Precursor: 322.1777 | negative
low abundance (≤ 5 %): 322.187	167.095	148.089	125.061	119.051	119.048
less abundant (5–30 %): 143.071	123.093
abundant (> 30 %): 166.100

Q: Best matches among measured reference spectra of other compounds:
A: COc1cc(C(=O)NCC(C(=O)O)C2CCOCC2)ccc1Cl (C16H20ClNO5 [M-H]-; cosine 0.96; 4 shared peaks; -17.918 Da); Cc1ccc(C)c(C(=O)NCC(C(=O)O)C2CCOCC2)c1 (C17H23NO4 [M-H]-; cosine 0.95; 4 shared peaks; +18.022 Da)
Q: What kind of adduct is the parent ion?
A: [M-H]-
Q: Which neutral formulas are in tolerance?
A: C16H25N3O4 (+1.5 ppm), C9H22F5N7 (-2.2 ppm), C11H26ClN7O2 (+4.1 ppm), C16H26ClN5 (-8.3 ppm); 24 CHNOPSFCl formulas within 10 ppm
Q: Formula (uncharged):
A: C16H25N3O4
Q: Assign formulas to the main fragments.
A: 166.100 C8H12N3O-; 143.071 C7H11O3-; 123.093 C7H11N2-
Q: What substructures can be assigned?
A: carboxylic acid, amide, pyrazole
Q: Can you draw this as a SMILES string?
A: CCn1nc(C)c(C(=O)NCC(C(=O)O)C2CCOCC2)c1C
Q: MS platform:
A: Bruker timsTOF Pro 2
Q: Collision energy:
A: 40 eV
Q: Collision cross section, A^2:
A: 185.0
